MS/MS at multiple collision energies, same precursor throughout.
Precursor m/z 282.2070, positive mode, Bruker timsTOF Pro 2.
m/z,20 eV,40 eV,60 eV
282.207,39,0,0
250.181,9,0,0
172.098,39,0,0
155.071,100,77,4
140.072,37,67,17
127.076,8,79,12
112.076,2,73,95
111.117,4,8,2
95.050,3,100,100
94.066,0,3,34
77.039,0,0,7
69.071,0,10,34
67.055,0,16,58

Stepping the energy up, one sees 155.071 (C8H11O3+) lose its lead to 95.050 (C6H7O+).
- Anyone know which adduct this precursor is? [M+H]+
- Neutral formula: C16H27NO3
- Please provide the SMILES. COC(=O)C1CCC(C(=O)NC2(C)CCC(C)CC2)C1
